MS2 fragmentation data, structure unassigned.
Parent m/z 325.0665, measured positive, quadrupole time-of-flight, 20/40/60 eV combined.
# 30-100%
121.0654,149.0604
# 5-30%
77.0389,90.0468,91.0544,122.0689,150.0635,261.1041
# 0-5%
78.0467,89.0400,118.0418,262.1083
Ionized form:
[M+H]+
Which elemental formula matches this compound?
C14H13FN2O4S
Output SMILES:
COC(=O)c1ccc(CS(=O)(=O)Nc2ncccc2F)cc1
Compound:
methyl 4-{[(3-fluoropyridin-2-yl)sulfamoyl]methyl}benzoate
